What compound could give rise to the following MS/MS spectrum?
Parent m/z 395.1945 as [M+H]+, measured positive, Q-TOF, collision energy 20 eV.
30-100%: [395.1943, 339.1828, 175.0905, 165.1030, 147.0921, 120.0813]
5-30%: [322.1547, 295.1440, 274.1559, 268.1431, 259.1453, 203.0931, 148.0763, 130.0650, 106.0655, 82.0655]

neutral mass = 394.1866
precursor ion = C19H23N8O2+
fragments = 274.1559 C15H20N3O2+, 259.1453 C15H19N2O2+, 165.1030 C9H13N2O+, 148.0763 C9H10NO+, 147.0921 C9H11N2+, 130.0650 C9H8N+, 120.0813 C8H10N+, 106.0655 C7H8N+
formula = C19H22N8O2
rdbe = 13
groups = amide, benzene ring, piperidine
smiles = n1nnn2nc(N3CCC(C(=O)N(CCC(N)=O)c4ccccc4)CC3)ccc12
